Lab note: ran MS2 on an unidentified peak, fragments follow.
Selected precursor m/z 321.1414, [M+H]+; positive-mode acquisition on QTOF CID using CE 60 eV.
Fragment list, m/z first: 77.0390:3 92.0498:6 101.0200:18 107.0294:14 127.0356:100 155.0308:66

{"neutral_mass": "320.1336", "formula": "C17H18F2N2O2", "rdbe": "9", "smiles": "COCCN(Cc1ccccn1)C(=O)c1cc(F)c(C)cc1F"}
